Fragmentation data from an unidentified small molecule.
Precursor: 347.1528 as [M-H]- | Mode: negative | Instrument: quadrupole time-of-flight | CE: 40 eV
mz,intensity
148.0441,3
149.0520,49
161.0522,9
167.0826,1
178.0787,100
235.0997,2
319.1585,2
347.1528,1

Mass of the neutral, [M-H]- basis: 347.1528 + 1.0073 = 348.1601 Da
Elemental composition C17H21FN4O3 (+0.9 ppm, RDBE 9), picked from 58 formulas within 10 ppm.
Annotated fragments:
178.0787 C9H9FN3-, loss of C8H11NO3
161.0522 C9H6FN2-, loss of C8H14N2O3
149.0520 C8H6FN2-, loss of C9H14N2O3
Which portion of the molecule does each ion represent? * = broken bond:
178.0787 *NCCc1nc2cc(F)ccc2[nH]1
161.0522 *CCc1nc2cc(F)ccc2[nH]1
149.0520 *Cc1nc2cc(F)ccc2[nH]1
Identified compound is N-[2-(5-fluoro-1H-1,3-benzodiazol-2-yl)ethyl]-2-(3-hydroxy-2-oxoazepan-1-yl)acetamide; C17H21FN4O3; O=C(CN1CCCCC(O)C1=O)NCCc1nc2cc(F)ccc2[nH]1
Any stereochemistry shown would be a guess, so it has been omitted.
